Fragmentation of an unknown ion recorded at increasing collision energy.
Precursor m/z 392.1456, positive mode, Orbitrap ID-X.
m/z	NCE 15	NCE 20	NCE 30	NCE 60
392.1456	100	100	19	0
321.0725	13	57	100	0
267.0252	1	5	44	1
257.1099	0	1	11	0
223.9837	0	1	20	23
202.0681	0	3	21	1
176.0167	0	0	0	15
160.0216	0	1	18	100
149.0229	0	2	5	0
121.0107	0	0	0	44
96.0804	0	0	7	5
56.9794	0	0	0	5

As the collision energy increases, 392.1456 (C19H26N3O2S2+) gives way to 160.0216 (C9H6NS+) as the dominant ion.
{"adduct": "[M+H]+", "formula": "C19H25N3O2S2", "smiles": "O=S(=O)(c1cnc(-c2ccccc2)s1)N1CCCC(N2CCCC2)CC1"}
